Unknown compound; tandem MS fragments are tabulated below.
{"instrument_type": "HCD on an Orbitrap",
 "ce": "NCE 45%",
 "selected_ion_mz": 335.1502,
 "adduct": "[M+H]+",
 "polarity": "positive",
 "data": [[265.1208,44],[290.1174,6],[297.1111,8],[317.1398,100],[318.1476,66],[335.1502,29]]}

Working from [M+H]+: M = 335.1502 - 1.0073 = 334.1429 Da.
Formula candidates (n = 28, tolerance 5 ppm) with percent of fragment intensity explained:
C19H18N4O2 -0.2 ppm, 96%
C11H19F5N4O2 +0.3 ppm, 96%
C10H20FN8O2P -0.5 ppm, 96%
C9H16F2N10O2 +1.0 ppm, 96%
C11H22N6O4S +1.8 ppm, 96%
Candidate C19H18N4O2 preferred (-0.2 ppm, RDBE 13); candidates such as C11H19F5N4O2 achieve the same coverage only with more heteroatom kinds.
Proposed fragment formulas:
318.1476 C19H18N4O+, loss of HO
317.1398 C19H17N4O+, loss of water (H2O)
Final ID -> OCCn1cc(-c2ccc3c(c2)CCC3=NO)c(-c2ccncc2)n1 | C19H18N4O2
Classification: Indanes
